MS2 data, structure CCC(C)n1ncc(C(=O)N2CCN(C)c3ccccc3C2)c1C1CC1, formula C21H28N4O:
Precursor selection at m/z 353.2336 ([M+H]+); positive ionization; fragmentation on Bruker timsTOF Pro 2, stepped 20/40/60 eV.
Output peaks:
<pre>
80.050: 16
107.061: 40 C6H7N2+
135.056: 37 C7H7N2O+
163.124: 4 C10H15N2+
191.119: 100 C11H15N2O+
353.234: 12 C21H29N4O+
</pre>
Ion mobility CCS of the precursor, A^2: 185.7
